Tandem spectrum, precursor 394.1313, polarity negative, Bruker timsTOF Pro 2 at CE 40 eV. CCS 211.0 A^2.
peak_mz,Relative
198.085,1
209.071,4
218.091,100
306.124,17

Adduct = [M-H]-
Formula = C18H17F4N5O
Smiles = N#Cc1ccc(CNC(=O)N2CCCC(c3ncc(C(F)(F)F)[nH]3)C2)cc1F
